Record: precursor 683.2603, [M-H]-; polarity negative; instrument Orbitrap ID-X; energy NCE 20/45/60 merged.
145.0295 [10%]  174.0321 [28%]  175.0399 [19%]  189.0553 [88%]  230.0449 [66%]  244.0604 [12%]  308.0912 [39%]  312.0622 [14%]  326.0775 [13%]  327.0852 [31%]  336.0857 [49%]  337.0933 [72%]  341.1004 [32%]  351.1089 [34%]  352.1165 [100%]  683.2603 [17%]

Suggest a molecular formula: C38H40N2O10. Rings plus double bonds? 20. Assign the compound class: Lignans, neolignans and related compounds / Aryltetralin lignans. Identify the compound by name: C38H40N2O10. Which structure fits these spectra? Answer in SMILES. c12cc(OC)c(O)c(OC)c1C(c1cc(OC)c(O)c(OC)c1)C(C(=O)NCCc1ccc(O)cc1)C(C(=O)NCCc1ccc(O)cc1)=C2. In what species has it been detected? Monascus pilosus, Litsea hypophaea.
